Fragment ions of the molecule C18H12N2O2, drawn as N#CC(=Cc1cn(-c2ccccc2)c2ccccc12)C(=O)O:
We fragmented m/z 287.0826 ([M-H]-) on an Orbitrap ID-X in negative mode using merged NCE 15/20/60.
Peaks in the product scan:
strong (>30%): 243.092 [C17H11N2-] 167.061 [C11H7N2-]
medium (5-30%): 116.050 [C8H6N-]
